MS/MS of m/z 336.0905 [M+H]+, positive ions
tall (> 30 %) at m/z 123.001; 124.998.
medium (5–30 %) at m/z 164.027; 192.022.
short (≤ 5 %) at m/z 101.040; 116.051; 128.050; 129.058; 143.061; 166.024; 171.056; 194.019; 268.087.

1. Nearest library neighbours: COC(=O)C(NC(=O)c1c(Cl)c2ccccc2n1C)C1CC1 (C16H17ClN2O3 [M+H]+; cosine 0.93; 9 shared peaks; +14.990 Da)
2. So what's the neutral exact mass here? 335.0825
3. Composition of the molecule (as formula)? C19H14ClN3O
4. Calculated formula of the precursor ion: C19H15ClN3O+
5. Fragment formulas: 192.022 C10H7ClNO+, 164.027 C9H7ClN+, 128.050 C9H6N+
6. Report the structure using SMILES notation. Cn1c(C(=O)Nc2cccc3cccnc23)c(Cl)c2ccccc21
7. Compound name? 3-chloro-1-methyl-N-(quinolin-8-yl)-1H-indole-2-carboxamide
8. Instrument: Bruker timsTOF Pro 2
9. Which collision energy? 60 eV
10. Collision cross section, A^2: 174.8
